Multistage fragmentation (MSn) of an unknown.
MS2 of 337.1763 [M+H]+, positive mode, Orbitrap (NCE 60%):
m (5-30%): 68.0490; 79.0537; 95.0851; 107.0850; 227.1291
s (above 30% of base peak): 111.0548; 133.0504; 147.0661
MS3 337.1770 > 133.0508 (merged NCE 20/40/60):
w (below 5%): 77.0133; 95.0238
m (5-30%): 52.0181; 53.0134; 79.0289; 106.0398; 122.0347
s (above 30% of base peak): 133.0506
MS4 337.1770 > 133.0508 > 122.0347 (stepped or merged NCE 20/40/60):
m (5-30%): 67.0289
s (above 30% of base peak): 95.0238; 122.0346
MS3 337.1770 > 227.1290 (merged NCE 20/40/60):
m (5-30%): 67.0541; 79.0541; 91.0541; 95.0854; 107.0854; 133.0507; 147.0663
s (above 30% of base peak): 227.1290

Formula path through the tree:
C18H21N6O+ -(C12H16N2O)-> C6H5N4+
C18H21N6O+ -(C5H6N2O)-> C13H15N4+
Question: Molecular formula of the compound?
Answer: C18H20N6O
Question: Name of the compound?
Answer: 2-(3a-{[(4-methylpyrimidin-2-yl)oxy]methyl}-octahydrocyclopenta[c]pyrrol-2-yl)pyrimidine-4-carbonitrile
Question: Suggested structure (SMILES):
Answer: Cc1ccnc(OCC23CCCC2CN(c2nccc(C#N)n2)C3)n1
